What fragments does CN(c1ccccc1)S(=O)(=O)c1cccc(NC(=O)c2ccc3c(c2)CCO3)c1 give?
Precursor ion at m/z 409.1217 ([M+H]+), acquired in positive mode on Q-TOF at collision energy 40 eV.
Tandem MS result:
79.0554:5[C6H7+] 95.0867:5 106.0649:31[C7H8N+] 107.0732:100[C7H9N+] 123.0644:10 133.1021:6 147.0441:27[C9H7O2+] 148.0887:8
CCS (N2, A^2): 204.4
